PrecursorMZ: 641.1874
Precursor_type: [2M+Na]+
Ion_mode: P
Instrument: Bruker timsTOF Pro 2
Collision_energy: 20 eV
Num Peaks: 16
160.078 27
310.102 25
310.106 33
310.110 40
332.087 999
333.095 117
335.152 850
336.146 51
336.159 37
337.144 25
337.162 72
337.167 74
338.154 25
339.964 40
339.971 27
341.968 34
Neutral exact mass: 309.0977. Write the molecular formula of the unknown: C16H14F3NO2. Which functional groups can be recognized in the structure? amide; alcohol; benzene ring; aryl fluoride. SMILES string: Cc1ccc(C(=O)NCc2c(F)cc(F)cc2F)cc1CO.
